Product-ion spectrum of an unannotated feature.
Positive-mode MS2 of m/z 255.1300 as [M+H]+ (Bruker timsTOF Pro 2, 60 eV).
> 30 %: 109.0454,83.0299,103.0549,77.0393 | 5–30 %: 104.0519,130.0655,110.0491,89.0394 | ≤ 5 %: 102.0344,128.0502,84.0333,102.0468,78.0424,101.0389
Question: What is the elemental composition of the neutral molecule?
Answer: C16H15FN2
Question: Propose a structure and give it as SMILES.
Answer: CC(NCc1ccc(F)cc1)c1ccc(C#N)cc1
Question: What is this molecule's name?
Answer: 4-(1-{[(4-fluorophenyl)methyl]amino}ethyl)benzonitrile
